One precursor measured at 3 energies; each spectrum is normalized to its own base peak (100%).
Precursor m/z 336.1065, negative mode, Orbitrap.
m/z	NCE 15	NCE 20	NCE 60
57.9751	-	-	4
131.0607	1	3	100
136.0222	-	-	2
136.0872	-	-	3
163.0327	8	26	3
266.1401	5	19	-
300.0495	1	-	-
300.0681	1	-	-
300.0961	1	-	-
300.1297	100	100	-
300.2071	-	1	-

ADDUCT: [M+Cl]-
FRAGMENTS: 300.1297 C15H18N5S-
FORMULA: C15H19N5S
SMILES: Cc1ccc(NC(=S)NN(C)c2nc(C)cnc2C)cc1
NAME: 2-(3,6-dimethyl-2-pyrazinyl)-2-methyl-N-(4-methylphenyl)hydrazinecarbothioamide
